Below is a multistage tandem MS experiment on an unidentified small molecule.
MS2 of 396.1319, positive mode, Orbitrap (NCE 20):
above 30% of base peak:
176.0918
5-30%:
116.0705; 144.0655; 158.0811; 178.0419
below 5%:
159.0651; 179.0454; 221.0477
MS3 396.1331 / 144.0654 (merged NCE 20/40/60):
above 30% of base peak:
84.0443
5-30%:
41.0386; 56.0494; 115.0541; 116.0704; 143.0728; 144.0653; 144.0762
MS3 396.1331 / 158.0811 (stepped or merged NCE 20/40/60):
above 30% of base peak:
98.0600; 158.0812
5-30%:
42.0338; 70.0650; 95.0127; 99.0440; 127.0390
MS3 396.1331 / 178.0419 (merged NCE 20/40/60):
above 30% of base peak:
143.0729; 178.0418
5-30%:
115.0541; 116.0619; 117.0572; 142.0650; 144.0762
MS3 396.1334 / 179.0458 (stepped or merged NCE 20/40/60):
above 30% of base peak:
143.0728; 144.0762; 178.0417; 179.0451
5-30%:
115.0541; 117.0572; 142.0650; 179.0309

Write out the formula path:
C18H23ClN3O5+, minus C12H13ClN2O2 gives C6H10NO3+
C18H23ClN3O5+, minus C11H11ClN2O2 gives C7H12NO3+
C18H23ClN3O5+, minus C8H14N2O5 gives C10H9ClN+
C18H23ClN3O5+, minus C10H16ClNO2 gives C8H7N2O3+
Note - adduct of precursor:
[M+H]+
Formula:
C18H22ClN3O5
Identify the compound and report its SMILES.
COC(=O)CCC(NC(=O)NCCc1c[nH]c2ccc(Cl)cc12)C(=O)OC
